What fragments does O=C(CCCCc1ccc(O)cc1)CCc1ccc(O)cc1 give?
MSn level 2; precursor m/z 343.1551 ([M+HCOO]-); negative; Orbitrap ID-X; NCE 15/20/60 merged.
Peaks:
{"mz_values": [44.998,93.034,106.042,191.107,297.148],
 "intensity_values": [8.3,2.6,18.5,51.0,100.0]}
